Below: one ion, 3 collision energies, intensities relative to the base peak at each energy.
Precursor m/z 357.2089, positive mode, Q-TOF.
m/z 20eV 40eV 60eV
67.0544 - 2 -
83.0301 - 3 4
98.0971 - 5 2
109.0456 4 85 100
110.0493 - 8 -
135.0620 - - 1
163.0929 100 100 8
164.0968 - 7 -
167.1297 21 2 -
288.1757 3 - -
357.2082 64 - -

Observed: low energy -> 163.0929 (C11H12F+) base peak; high energy -> 109.0456 (C7H6F+) base peak.
adduct	[M+H]+
fragments	163.0929 C11H12F+, 109.0456 C7H6F+
formula	C20H25FN4O
smiles	O=C(N1CCCC(Cn2cncn2)C1)C1(c2ccc(F)cc2)CCCC1
